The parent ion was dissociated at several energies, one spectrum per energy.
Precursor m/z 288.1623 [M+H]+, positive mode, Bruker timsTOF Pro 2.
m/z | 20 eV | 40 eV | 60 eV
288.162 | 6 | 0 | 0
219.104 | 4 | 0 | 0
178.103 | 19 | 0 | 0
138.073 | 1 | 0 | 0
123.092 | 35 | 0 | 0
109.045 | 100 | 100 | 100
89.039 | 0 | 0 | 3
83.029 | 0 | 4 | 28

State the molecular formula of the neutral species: C15H18FN5
Structure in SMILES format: Fc1ccc(CN(Cc2nnnn2C2CC2)C2CC2)cc1
Record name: N-[(1-cyclopropyl-1H-1,2,3,4-tetrazol-5-yl)methyl]-N-[(4-fluorophenyl)methyl]cyclopropanamine
